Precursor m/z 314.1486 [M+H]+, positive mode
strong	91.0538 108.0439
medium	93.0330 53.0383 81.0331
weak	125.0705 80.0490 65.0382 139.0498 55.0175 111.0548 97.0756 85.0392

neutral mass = 313.1426
candidate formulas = C17H22ClF2N (+1.4 ppm), C10H24N3O6P (+3.4 ppm), C15H21F2N3S (-3.5 ppm), C17H19N3O3 (-4.2 ppm), C8H21FN7O3P (-4.6 ppm); 19 CHNOPSFCl formulas within 5 ppm
formula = C17H19N3O3
diagnostic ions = 91.0538 = benzyl/tropylium
groups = amide, benzene ring, furan
smiles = CC(=NNC(=O)CCC(=O)NCc1ccccc1)c1ccco1
instrument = Orbitrap ID-X
collision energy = NCE 60
